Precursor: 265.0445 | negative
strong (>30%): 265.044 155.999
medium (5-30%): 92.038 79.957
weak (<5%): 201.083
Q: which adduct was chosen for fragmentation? [M-H]-
Formula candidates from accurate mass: C7H12ClFN6S (+0.4 ppm), C15H10N2OS (+1.5 ppm), C12H11FN2O2S (-2.8 ppm), C14H12ClFO2 (+3.0 ppm); 18 CHNOPSFCl formulas within 5 ppm
What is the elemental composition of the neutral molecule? C12H11FN2O2S
Annotate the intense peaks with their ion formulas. 155.999 C5H4N2O2S-, 92.038 C5H4N2-
Structure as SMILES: O=S(=O)(Cc1ccc(F)cc1)Nc1cccnc1
State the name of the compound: 1-(4-fluorophenyl)-N-(pyridin-3-yl)methanesulfonamide
Instrument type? Orbitrap ID-X
Energy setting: NCE 20%
